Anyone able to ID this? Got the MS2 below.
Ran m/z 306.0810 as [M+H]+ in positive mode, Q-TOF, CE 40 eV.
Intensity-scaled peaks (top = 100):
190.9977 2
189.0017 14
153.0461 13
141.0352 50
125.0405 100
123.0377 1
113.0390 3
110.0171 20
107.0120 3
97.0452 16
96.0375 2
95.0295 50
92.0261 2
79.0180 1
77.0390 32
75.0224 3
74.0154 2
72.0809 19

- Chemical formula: C12H16FNO5S
- Structural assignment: CCCN(CC(=O)O)S(=O)(=O)c1ccc(OC)c(F)c1
